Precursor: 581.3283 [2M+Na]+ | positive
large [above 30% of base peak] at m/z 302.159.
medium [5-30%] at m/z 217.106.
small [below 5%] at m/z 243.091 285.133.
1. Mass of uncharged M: 279.1695
2. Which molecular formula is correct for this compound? C13H21N5O2
3. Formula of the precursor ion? C26H42N10NaO4+
4. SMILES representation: CC(C)NC(=O)N1CCCC(c2cc(C(N)=O)[nH]n2)C1
5. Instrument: Bruker timsTOF Pro 2
6. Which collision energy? 40 eV
7. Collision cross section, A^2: 234.7
